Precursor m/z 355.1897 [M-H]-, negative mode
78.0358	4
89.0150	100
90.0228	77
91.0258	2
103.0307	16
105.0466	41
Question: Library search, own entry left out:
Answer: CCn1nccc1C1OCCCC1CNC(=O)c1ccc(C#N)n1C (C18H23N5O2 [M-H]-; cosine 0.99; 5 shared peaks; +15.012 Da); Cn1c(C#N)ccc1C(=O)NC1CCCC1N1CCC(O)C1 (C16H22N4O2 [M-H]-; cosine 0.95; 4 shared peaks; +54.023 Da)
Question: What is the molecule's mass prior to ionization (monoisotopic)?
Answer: 356.1961
Question: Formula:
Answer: C18H24N6O2
Question: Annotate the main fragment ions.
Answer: 105.0466 C6H5N2-, 103.0307 C6H3N2-, 90.0228 C5H2N2-, 89.0150 C5HN2-, 78.0358 C5H4N-
Question: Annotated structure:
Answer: Cn1c(C#N)ccc1C(=O)NC1CCCCC1Cc1nn(C)c(=O)n1C
Question: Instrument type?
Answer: Bruker timsTOF Pro 2
Question: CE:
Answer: 60 eV
Question: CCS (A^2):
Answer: 191.0
